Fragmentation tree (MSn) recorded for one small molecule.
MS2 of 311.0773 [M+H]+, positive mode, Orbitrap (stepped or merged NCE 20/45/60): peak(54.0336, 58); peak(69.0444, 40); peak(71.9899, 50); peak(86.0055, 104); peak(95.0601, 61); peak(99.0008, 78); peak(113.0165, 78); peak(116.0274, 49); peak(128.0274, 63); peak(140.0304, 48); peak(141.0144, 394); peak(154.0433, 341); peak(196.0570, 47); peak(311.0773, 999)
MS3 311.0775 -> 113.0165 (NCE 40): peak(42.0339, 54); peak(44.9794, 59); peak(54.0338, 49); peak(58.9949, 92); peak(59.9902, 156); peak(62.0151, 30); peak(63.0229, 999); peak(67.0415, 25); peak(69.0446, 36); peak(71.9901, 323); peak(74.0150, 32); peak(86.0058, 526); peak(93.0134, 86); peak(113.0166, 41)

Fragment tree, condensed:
C13H13F2N4OS+ -(C9H8F2N2O)-> C4H5N2S+
- Elemental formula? C13H12F2N4OS
- Putative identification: 2,6-Difluoro-N-[1-(5-methyl-1,3,4-thiadiazol-2-yl)azetidin-3-yl]benzamide
- Proposed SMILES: Cc1nnc(N2CC(NC(=O)c3c(F)cccc3F)C2)s1
